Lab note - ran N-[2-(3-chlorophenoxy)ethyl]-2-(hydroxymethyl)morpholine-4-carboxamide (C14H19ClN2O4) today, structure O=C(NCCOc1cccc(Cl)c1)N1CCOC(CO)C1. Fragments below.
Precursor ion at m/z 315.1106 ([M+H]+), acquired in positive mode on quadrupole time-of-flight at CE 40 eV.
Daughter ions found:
- Big peaks [over 30%]: 100.076,118.087,187.109
- Mid-size peaks [5 to 30%]: 74.060,88.040,88.077,113.072,144.067
Ion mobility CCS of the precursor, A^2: 172.0
